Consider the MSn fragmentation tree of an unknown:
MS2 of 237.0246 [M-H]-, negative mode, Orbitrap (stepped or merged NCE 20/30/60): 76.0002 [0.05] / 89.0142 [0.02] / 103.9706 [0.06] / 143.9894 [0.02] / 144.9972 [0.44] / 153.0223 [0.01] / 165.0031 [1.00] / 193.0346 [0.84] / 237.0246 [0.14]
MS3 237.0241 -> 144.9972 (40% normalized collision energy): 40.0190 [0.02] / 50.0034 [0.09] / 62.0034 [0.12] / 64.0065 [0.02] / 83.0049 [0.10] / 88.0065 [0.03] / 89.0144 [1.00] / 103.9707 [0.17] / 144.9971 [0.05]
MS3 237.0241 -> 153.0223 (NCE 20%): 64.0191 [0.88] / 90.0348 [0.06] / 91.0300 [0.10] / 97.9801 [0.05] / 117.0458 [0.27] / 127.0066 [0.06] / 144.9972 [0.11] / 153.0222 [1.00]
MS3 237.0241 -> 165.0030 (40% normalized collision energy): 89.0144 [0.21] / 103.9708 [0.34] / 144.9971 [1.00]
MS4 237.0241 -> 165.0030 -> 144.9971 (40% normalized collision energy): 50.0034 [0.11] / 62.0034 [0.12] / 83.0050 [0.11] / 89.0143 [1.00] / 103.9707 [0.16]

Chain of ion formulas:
C8H8ClF2N2O2- -(C3H5FO2)-> C5H3ClFN2-
C8H8ClF2N2O2- -(CH2F2O2)-> C7H6ClN2-
C8H8ClF2N2O2- -(C3H4O2)-> C5H4ClF2N2- -(FH)-> C5H3ClFN2-
Question: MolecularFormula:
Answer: C8H9ClF2N2O2
Question: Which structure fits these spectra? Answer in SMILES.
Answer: Cc1c(Cl)c(C(F)F)nn1C(C)C(=O)O
Question: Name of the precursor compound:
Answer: 2-[4-chloro-3-(difluoromethyl)-5-methyl-1H-pyrazol-1-yl]propanoic acid
